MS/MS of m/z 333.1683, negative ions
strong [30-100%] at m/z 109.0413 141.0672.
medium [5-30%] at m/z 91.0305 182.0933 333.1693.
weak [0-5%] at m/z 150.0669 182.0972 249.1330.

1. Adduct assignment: [M-H]-
2. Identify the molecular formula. C15H22N6O3
3. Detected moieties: methoxy, urea, pyrrolidine, pyrazole
4. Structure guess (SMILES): CCc1cc(NC(=O)N2CC(OC)CC2c2nc(C)no2)n(C)n1
5. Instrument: Bruker timsTOF Pro 2
6. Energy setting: 20/40/60 eV combined
7. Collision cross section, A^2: 186.9
